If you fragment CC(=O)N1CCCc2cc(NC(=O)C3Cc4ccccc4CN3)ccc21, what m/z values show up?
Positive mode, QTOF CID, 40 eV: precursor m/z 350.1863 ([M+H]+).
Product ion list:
mz=115.055 int=3 / mz=117.058 int=3 / mz=130.065 int=27 / mz=132.081 int=100 / mz=149.108 int=2 / mz=191.118 int=10
